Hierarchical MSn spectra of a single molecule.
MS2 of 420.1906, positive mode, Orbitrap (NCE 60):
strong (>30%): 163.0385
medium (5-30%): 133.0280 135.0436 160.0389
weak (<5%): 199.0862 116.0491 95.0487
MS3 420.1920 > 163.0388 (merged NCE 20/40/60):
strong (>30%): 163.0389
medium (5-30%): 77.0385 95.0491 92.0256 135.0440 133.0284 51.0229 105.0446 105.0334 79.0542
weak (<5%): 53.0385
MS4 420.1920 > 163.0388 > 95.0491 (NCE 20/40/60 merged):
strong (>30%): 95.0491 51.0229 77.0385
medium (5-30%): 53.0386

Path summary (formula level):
C24H26N3O4+ -(C15H19N3O)-> C9H7O3+ -(C3O2)-> C6H7O+
Adduct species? [M+H]+. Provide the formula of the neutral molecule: C24H25N3O4. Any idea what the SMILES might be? COC(=O)c1ccccc1C(=O)N1CCCC(Cc2nc(-c3ccccc3C)no2)C1.
